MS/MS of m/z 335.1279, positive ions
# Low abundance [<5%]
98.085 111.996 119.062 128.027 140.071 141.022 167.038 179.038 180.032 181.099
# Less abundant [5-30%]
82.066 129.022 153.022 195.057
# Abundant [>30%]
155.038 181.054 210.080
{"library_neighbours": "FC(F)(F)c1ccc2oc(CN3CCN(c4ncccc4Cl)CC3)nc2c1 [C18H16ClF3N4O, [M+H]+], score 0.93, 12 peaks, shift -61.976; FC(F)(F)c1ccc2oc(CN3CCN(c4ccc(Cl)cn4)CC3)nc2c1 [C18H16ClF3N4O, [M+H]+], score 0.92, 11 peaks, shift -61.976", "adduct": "[M+H]+", "neutral_mass": "334.1197", "candidate_formulas": "C16H19ClN4O2 (+2.9 ppm), C9H21F2N4O5P (-3.4 ppm), C15H19N4O3P (+3.4 ppm), C13H25ClF2O3S (+7.6 ppm), C18H22O4S (-9.7 ppm); 77 CHNOPSFCl formulas within 10 ppm", "formula": "C16H19ClN4O2", "fragments": "210.080 C10H13ClN3+; 181.054 C9H10ClN2+; 179.038 C9H8ClN2+; 167.038 C8H8ClN2+; 155.038 C7H8ClN2+; 153.022 C7H6ClN2+; 129.022 C5H6ClN2+; 82.066 C5H8N+", "groups": "tertiary amine, pyridine, piperazine, aryl chloride", "smiles": "Clc1cccnc1N1CCN(Cc2noc3c2COCC3)CC1", "instrument": "Bruker timsTOF Pro 2", "collision_energy": "40 eV", "ccs": "178.5"}
